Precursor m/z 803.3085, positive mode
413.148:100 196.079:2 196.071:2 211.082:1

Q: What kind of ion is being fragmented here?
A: [2M+Na]+
Q: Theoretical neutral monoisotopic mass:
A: 390.1580
Q: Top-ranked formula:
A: C23H22N2O4
Q: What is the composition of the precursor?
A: C46H44N4NaO8+
Q: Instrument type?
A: Bruker timsTOF Pro 2
Q: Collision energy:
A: 20/40/60 eV combined
Q: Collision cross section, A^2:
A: 264.9
